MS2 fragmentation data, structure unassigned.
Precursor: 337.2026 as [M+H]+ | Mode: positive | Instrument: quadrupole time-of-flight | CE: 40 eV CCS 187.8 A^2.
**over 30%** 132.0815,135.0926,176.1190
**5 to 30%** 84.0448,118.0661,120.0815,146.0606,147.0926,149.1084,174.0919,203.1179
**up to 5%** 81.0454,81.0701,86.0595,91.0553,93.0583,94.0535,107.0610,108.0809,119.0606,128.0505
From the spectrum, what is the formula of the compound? C20H24N4O
SMILES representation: O=C(CCN1CCc2c(ncn2C2CC2)C1)N1CCc2ccccc21
Best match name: 3-{1-cyclopropyl-1H,4H,5H,6H,7H-imidazo[4,5-c]pyridin-5-yl}-1-(2,3-dihydro-1H-indol-1-yl)propan-1-one
